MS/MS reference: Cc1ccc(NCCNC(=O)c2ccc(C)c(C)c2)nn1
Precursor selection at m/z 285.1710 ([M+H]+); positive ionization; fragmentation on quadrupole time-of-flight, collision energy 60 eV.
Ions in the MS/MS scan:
77.0395 (int. 33); 79.0551 (int. 32); 103.0552 (int. 32); 105.0704 (int. 100); 110.0721 (int. 5); 133.0657 (int. 39); 136.0879 (int. 6)
Ion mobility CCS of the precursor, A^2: 173.8
